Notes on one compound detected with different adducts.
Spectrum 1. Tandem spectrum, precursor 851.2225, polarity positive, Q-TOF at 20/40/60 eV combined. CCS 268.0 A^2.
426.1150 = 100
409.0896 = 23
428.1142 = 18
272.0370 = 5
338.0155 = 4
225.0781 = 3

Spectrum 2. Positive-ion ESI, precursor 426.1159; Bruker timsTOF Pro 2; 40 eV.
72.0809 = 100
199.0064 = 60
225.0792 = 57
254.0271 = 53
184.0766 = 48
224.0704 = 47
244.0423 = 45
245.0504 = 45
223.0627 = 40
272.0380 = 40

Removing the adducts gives 425.1076 from 851.2225 as [2M+H]+, 425.1086 from 426.1159 as [M+H]+.
1. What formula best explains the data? C18H23N3O5S2
2. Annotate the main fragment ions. from the [M+H]+ precursor, 272.0380 C14H10NO3S+; 254.0271 C14H8NO2S+; 72.0809 C4H10N+
3. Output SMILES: CCN(CC)S(=O)(=O)c1cc(C(=O)Nc2cccc(S(N)(=O)=O)c2)ccc1C
